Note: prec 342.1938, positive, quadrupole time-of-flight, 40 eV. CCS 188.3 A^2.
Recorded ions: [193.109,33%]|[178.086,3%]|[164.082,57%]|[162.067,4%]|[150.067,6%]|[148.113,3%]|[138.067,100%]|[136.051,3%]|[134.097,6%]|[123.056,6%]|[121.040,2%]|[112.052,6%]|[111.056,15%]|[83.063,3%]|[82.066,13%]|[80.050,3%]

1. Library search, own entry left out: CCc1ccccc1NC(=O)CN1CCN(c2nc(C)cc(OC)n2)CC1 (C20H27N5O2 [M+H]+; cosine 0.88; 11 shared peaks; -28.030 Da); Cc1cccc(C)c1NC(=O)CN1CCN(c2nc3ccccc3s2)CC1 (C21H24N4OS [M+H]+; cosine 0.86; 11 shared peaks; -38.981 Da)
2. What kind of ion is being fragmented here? [M+H]+
3. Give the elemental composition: C18H23N5O2
4. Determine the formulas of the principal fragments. 193.109 C9H13N4O+; 164.082 C8H10N3O+; 138.067 C6H8N3O+; 111.056 C5H7N2O+; 82.066 C5H8N+
5. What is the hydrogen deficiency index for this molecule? 10
6. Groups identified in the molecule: amide; tertiary amine; benzene ring; piperazine
7. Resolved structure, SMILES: Cc1cccc(C)c1NC(=O)CN1CCN(c2ncc[nH]c2=O)CC1
